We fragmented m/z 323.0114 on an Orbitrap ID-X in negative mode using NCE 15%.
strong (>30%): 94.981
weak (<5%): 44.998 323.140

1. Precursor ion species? [M+HCOO]-
2. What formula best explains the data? C6H14O8S2
3. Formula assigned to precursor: C7H15O10S2-
4. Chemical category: Organic sulfonic acids and derivatives / Organosulfonic acids and derivatives
5. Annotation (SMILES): CS(=O)(=O)OCC(O)C(O)COS(C)(=O)=O
6. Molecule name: Treosulfan
